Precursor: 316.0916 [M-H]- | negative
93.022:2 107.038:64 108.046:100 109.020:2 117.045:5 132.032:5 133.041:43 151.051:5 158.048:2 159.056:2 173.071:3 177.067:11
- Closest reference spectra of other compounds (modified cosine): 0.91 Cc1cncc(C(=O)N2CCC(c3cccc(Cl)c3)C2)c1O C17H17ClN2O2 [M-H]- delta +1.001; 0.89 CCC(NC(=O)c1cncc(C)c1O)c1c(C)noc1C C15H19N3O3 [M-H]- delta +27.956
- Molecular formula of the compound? C13H14F3N3O3
- Inferred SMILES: Cc1cncc(C(=O)NC2CCN(CC(F)(F)F)C2=O)c1O
- MS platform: Bruker timsTOF Pro 2
- Collision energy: 60 eV
- Collision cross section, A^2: 169.3
